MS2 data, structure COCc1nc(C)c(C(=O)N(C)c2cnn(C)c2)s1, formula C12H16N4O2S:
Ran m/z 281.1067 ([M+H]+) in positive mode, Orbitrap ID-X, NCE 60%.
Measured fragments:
MAJOR (> 30 %) | 42.0337,69.9869,110.0710
MODERATE (5–30 %) | 83.0600,111.0134,112.0212,139.0083
